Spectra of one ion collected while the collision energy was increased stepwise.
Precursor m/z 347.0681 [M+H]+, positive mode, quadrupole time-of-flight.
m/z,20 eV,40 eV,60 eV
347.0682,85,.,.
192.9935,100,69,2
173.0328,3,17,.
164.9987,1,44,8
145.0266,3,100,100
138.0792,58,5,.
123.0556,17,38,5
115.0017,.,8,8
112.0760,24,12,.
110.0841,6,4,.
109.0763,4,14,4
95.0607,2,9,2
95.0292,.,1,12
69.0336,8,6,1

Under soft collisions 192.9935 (C7H4F3OS+) leads; under hard collisions 145.0266 (C7H4F3+) leads.
FRAGMENTS	192.9935 C7H4F3OS+; 145.0266 C7H4F3+; 138.0792 C7H10N2O+; 123.0556 C6H7N2O+; 109.0763 C6H9N2+
FORMULA	C14H13F3N2O3S
SMILES	n1oc(C2CC2)c(NS(=O)(=O)c2cccc(C(F)(F)F)c2)c1C
